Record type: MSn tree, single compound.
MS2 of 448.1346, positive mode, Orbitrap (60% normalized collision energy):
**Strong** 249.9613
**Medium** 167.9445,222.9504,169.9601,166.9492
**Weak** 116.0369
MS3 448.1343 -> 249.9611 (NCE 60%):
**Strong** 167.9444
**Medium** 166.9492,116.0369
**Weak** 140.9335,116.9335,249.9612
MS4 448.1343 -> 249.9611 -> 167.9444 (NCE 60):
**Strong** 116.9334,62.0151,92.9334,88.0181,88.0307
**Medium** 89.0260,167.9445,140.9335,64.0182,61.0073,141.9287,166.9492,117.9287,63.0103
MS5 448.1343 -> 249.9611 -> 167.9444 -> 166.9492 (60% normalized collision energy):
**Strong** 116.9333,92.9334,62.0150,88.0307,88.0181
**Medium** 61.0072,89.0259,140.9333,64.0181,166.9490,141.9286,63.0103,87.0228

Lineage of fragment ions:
C20H27BrN5O2+ -(C11H22N2O)-> C9H5BrN3O+ -(C3H2N2O)-> C6H3BrN+
adduct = [M+H]+
formula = C20H26BrN5O2
smiles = c1(C(=O)N2CCCC(C(=O)NC(C)CCC)C2)ccc(Br)cc1-n1cncn1
